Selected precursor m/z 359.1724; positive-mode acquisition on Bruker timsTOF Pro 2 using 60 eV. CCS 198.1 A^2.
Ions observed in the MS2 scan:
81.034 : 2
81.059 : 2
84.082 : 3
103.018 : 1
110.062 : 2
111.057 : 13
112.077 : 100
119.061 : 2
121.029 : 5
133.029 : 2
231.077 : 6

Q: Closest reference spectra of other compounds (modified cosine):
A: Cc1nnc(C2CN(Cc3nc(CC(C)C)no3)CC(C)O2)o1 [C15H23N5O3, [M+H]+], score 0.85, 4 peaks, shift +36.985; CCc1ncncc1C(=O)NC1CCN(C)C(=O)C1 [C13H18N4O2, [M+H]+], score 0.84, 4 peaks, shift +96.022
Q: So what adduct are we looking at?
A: [M+H]+
Q: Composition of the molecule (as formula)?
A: C18H22N4O4
Q: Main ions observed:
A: 231.077 C12H11N2O3+; 121.029 C7H5O2+; 112.077 C6H10NO+; 111.057 C5H7N2O+; 84.082 C5H10N+
Q: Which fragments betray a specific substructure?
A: 84.082 = tetrahydropyridinium (piperidine type)
Q: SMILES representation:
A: N1(C)CCC(NC(=O)c2ccc(OCc3noc(CC)n3)cc2)CC1=O
Q: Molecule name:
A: 4-[(5-ethyl-1,2,4-oxadiazol-3-yl)methoxy]-N-(1-methyl-2-oxopiperidin-4-yl)benzamide
